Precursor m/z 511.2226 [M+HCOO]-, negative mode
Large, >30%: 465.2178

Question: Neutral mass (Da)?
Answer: 466.2250
Question: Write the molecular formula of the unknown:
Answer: C22H34N4O5S
Question: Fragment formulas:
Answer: 465.2178 C22H33N4O5S-
Question: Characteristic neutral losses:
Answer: CH2O2 (formic acid from the adduct) to 465.2178
Question: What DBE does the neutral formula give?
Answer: 8
Question: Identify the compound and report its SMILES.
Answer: CCC(C)NC(=O)CN1CCN(C(=O)c2ccc(S(=O)(=O)NCC3CCCO3)cc2)CC1
Question: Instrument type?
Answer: Orbitrap ID-X
Question: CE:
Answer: 20% (normalized)
